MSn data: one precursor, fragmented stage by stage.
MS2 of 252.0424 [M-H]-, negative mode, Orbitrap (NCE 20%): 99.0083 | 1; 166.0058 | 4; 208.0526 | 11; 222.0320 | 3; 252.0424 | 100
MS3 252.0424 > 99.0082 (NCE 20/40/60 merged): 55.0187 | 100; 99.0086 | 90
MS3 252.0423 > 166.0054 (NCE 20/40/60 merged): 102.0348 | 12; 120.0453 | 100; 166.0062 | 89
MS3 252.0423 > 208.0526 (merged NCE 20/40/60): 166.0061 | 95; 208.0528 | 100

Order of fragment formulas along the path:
C12H11ClNO3- -(C8H8ClN)-> C4H3O3-
C12H11ClNO3- -(C4H6O2)-> C8H5ClNO-
C12H11ClNO3- -(CO2)-> C11H11ClNO-
- Suggest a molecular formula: C12H12ClNO3
- Structure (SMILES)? O=C(O)C1CC(=O)N(Cc2ccccc2Cl)C1
